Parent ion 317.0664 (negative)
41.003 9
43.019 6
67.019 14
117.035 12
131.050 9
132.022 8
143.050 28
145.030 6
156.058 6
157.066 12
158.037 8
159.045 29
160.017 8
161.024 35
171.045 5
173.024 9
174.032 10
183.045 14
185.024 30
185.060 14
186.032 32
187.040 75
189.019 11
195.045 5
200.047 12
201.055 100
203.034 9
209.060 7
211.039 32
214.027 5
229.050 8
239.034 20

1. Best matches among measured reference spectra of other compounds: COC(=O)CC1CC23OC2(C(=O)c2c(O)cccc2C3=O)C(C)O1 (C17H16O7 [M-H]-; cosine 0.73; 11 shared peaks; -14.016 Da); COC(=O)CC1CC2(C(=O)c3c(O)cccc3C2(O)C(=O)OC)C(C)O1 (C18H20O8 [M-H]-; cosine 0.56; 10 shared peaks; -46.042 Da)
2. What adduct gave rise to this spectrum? [M-H]-
3. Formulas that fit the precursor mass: C11H21Cl2FN2OS (+0.3 ppm), C17H13ClF2N2 (+0.5 ppm), C16H14O7 (-0.9 ppm), C13H14F3N2O2P (-2.6 ppm); 42 CHNOPSFCl formulas within 5 ppm
4. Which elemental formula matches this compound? C16H14O7
5. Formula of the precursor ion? C16H13O7-
6. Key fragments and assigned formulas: 211.039 C13H7O3-; 201.055 C12H9O3-; 187.040 C11H7O3-; 186.032 C11H6O3-; 185.024 C11H5O3-; 161.024 C9H5O3-; 159.045 C10H7O2-; 143.050 C10H7O-
7. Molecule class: Naphthopyrans / Naphthopyranones
8. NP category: Polyketides; Naphthalenes
9. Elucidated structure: CC1OC(CC(=O)O)CC23OC12C(=O)c1c(O)cccc1C3=O
10. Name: Nanaomycin E
11. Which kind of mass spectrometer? Orbitrap ID-X
12. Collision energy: 60% (normalized)
